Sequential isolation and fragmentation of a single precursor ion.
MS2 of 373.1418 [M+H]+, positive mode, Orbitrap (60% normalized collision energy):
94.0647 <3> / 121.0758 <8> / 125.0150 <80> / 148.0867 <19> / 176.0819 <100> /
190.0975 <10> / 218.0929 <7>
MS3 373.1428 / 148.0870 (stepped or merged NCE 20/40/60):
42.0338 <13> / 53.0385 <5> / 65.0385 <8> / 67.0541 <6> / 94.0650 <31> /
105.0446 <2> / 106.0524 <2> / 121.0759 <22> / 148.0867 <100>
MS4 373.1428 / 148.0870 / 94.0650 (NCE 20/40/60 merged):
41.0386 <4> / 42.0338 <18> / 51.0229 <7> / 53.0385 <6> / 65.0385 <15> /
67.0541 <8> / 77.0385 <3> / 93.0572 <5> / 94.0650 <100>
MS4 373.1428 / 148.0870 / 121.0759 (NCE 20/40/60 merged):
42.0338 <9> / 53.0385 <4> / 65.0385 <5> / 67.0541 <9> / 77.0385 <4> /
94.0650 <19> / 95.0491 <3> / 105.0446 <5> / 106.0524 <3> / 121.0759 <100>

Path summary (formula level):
C19H22ClN4O2+, minus C11H12ClNO2 gives C8H10N3+, minus C2H2N2 gives C6H8N+
C19H22ClN4O2+, minus C11H12ClNO2 gives C8H10N3+, minus CHN gives C7H9N2+
- Elemental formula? C19H21ClN4O2
- Annotated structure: Cc1nc2cc(=O)[nH]n2c(C)c1CCC(=O)N(C)Cc1ccc(Cl)cc1
